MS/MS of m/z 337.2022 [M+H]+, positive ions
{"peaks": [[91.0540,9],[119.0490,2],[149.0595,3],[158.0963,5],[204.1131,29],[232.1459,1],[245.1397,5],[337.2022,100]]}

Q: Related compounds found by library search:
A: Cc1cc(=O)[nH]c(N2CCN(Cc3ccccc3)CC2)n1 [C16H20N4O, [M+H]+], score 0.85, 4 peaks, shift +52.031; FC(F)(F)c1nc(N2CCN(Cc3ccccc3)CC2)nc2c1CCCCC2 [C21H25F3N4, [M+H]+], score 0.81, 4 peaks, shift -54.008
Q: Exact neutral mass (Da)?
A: 336.1950
Q: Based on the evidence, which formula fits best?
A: C20H24N4O
Q: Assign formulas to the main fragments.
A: 245.1397 C13H17N4O+, 204.1131 C11H14N3O+, 158.0963 C11H12N+, 91.0540 C7H7+
Q: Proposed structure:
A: CC1CC(=O)c2cnc(N3CCN(Cc4ccccc4)CC3)nc2C1
Q: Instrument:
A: Orbitrap ID-X
Q: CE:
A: NCE 20
